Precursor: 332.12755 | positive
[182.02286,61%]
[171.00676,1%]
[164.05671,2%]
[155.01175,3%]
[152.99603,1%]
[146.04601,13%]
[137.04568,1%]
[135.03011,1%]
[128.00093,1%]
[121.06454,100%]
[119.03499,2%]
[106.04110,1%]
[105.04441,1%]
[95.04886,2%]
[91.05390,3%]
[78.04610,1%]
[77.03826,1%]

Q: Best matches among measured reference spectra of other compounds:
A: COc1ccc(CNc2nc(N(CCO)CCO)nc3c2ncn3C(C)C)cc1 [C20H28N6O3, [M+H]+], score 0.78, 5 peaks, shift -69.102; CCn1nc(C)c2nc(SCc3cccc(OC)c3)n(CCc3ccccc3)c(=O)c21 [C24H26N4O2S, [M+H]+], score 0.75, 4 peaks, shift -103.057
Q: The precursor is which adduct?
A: [M+H]+
Q: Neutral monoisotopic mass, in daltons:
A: 331.1200
Q: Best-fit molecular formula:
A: C16H18ClN5O
Q: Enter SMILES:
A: COc1ccc(CNc2nc(Cl)nc3c2ncn3C(C)C)cc1
Q: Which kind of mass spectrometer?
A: Orbitrap ID-X
Q: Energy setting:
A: NCE 60%
